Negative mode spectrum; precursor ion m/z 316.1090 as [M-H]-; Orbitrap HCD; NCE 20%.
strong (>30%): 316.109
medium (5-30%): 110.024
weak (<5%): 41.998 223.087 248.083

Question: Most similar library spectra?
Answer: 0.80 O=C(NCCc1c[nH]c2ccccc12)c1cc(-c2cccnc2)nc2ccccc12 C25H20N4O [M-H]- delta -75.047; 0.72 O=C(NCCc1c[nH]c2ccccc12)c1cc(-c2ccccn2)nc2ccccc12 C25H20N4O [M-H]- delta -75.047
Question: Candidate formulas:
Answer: C19H15N3O2 (-0.5 ppm), C16H19ClF3N (+1.5 ppm), C13H20ClF4NO (-2.1 ppm), C13H21Cl2N5 (-3.5 ppm); 27 CHNOPSFCl formulas within 5 ppm
Question: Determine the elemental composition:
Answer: C19H15N3O2
Question: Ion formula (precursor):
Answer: C19H14N3O2-
Question: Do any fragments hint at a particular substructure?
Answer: 41.998 = cyanate
Question: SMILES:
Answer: O=C(NC(c1ccccc1)c1nc2ccccc2[nH]1)c1ccco1
